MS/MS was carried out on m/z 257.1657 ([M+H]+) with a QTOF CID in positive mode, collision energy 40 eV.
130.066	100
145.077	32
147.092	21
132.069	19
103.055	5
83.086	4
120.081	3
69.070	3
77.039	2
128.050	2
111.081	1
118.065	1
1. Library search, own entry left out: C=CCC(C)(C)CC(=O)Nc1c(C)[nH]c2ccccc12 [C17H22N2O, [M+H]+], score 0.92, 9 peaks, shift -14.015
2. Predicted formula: C16H20N2O
3. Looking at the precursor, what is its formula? C16H21N2O+
4. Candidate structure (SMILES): C=CC(C)(C)CC(=O)Nc1c(C)[nH]c2ccccc12
